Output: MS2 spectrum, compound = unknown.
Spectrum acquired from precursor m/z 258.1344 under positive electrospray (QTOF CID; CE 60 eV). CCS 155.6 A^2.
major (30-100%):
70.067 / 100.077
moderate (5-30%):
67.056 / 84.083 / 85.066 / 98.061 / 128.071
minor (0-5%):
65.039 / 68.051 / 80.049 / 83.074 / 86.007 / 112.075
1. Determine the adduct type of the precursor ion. [M+H]+
2. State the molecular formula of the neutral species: C12H19NO5
3. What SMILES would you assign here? C1(C(=O)O)CCCN1C(=O)COCC1CCCO1
